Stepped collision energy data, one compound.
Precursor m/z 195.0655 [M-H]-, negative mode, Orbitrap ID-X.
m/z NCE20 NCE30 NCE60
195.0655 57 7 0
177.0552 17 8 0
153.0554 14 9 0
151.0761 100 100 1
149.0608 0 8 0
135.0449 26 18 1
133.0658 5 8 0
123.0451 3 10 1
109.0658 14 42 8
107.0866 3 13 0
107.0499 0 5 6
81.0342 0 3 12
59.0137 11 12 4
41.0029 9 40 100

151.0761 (C9H11O2-) dominates at low energy and 41.0029 (C2HO-) at high energy.
Which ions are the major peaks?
177.0552 C10H9O3-, 153.0554 C8H9O3-, 151.0761 C9H11O2-, 135.0449 C8H7O2-, 109.0658 C7H9O-, 107.0866 C8H11-, 81.0342 C5H5O-, 59.0137 C2H3O2-
Identify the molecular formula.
C10H12O4
Top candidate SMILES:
Cc1oc(=O)ccc1CCCC(=O)O
